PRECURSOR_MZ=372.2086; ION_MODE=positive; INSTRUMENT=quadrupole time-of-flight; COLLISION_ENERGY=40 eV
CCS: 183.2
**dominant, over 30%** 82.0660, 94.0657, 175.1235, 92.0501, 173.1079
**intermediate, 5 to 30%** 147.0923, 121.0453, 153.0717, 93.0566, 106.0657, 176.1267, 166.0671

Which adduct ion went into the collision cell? [M+H]+. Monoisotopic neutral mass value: 371.2009. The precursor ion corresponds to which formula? C21H27FN3O2+. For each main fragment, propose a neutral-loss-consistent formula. 175.1235 C11H15N2+; 153.0717 C9H10FO+; 121.0453 C8H6F+; 94.0657 C6H8N+; 82.0660 C5H8N+. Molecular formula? C21H26FN3O2. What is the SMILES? COC(C)(C(=O)NC1CCN(Cc2cccnc2)CC1)c1ccccc1F.
